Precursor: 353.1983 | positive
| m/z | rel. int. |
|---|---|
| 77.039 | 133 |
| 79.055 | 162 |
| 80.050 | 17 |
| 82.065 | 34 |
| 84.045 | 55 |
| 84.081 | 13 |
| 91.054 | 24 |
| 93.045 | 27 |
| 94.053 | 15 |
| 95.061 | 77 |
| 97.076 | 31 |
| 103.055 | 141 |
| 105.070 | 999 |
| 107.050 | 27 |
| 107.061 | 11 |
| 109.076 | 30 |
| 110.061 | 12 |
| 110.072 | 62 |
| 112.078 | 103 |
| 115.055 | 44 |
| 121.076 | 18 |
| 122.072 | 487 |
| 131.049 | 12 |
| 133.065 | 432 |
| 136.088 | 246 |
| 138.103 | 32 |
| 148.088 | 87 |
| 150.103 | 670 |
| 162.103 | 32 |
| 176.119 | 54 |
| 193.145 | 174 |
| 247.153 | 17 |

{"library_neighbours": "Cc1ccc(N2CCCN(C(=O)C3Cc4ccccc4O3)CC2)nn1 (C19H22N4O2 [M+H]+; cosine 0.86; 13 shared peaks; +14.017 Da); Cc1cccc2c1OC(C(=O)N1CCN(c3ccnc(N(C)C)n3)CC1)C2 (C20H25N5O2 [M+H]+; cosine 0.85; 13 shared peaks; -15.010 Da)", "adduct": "[M+H]+", "formula": "C20H24N4O2", "precursor_ion": "C20H25N4O2+", "fragments": "193.145 C10H17N4+; 150.103 C8H12N3+; 136.088 C7H10N3+; 133.065 C9H9O+; 122.072 C6H8N3+; 105.070 C8H9+; 103.055 C8H7+; 79.055 C6H7+", "groups": "amide, benzene ring", "name": "1-(3,4-dihydro-2H-1-benzopyran-2-carbonyl)-4-(6-methylpyridazin-3-yl)-1,4-diazepane", "smiles": "Cc1ccc(N2CCCN(C(=O)C3CCc4ccccc4O3)CC2)nn1", "instrument": "Bruker timsTOF Pro 2", "collision_energy": "60 eV", "ccs": "171.8"}
